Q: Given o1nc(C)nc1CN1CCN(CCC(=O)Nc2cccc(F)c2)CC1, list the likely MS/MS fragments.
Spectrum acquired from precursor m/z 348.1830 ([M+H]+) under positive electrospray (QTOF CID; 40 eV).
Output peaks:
111.092; 100% [C6H11N2+]
98.084; 38% [C5H10N2+]
195.125; 30%
154.098; 8%
153.103; 8%
97.077; 8% [C5H9N2+]
83.062; 6% [C4H7N2+]
127.124; 5% [C7H15N2+]
82.066; 5% [C5H8N+]
152.083; 4%
70.066; 3% [C4H8N+]
264.151; 3% [C14H19FN3O+]
84.081; 2% [C5H10N+]
